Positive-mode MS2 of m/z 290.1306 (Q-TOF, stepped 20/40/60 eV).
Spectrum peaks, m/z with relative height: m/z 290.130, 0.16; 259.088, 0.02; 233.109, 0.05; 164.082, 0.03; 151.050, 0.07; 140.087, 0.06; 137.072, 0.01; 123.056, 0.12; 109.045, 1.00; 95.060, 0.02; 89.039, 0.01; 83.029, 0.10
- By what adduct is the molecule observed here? [M+H]+
- What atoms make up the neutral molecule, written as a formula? C15H16FN3O2
- Deduced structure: c1ccc(CN(C)C(=O)c2nc(C)c(C)[nH]c2=O)c(F)c1
